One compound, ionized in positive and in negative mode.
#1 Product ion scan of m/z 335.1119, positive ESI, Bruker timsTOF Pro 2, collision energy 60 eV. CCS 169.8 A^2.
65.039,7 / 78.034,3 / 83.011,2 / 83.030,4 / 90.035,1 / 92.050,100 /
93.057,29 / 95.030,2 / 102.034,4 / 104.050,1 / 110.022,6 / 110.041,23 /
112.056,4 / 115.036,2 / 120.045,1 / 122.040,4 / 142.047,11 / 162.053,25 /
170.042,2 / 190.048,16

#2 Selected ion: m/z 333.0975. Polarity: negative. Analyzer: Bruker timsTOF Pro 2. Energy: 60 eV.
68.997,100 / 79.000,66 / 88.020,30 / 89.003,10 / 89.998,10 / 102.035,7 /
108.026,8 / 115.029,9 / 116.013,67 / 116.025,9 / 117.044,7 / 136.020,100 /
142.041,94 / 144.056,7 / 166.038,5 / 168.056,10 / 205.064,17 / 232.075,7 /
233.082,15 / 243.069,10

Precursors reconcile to 334.1046 from 335.1119 as [M+H]+; 334.1048 from 333.0975 as [M-H]-.
Q: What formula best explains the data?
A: C16H13F3N4O
Q: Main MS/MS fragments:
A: from the [M-H]- precursor, 142.041 C8H4N3-, 136.020 C7H3FNO-, 116.013 C7H2NO-, 79.000 C2HF2O-, 68.997 CF3-
Q: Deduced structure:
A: FC(F)(F)COc1ncccc1CNc1ncnc2ccccc12
